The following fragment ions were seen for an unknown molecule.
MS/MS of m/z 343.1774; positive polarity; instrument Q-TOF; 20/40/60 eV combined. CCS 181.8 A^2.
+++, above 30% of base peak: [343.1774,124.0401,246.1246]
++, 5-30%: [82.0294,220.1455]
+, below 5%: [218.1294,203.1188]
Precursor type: [M+H]+. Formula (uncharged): C18H22N4O3. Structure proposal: Cc1noc(C)c1C(=O)N1CC2CCCC2(c2nnc(C3CC3)o2)C1.
